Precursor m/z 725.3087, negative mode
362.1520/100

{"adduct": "[2M-H]-", "formula": "C21H21N3O3", "fragments": "362.1520 C21H20N3O3-", "instrument": "Bruker timsTOF Pro 2", "collision_energy": "20 eV", "ccs": "256.6"}
